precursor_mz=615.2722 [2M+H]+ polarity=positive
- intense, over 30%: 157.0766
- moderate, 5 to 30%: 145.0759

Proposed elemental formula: C18H17N3O2. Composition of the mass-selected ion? C36H35N6O4+. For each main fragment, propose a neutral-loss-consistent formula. 157.0766 C10H9N2+; 145.0759 C9H9N2+. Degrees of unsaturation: 12. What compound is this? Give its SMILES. O=C(Cc1ccccc1O)NCc1ccc(-n2cccn2)cc1. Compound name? 2-(2-hydroxyphenyl)-N-{[4-(1H-pyrazol-1-yl)phenyl]methyl}acetamide. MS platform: Bruker timsTOF Pro 2. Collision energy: 60 eV. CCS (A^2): 234.1.
